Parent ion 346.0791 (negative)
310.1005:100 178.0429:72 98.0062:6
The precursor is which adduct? [M+Cl]-. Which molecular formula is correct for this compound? C17H17N3OS. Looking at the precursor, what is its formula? C17H17ClN3OS-. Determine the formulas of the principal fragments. 310.1005 C17H16N3OS-. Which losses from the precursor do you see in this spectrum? ClH (hydrogen chloride) to 310.1005. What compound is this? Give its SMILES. Cc1sc(-c2ccn[nH]2)cc1NC(=O)CCc1ccccc1. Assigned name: N-[2-METHYL-5-(1H-PYRAZOL-5-YL)THIOPHEN-3-YL]-3-PHENYLPROPANAMIDE. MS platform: Orbitrap ID-X. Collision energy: NCE 15/20/60 merged.
